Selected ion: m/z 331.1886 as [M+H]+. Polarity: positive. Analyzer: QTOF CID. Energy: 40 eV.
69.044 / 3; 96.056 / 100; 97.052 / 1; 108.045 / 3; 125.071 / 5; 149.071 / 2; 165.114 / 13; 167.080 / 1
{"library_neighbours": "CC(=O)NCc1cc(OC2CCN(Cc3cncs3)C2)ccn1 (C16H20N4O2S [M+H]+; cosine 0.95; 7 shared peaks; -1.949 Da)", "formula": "C16H22N6O2", "fragments": "165.114 C8H13N4+, 125.071 C6H9N2O+, 96.056 C4H6N3+", "groups": "amide, tertiary amine, pyridine, pyrrolidine", "smiles": "CC(=O)NCc1cc(OC2CCN(Cc3cnn(C)n3)C2)ccn1", "name": "N-{[4-({1-[(2-methyl-2H-1,2,3-triazol-4-yl)methyl]pyrrolidin-3-yl}oxy)pyridin-2-yl]methyl}acetamide"}
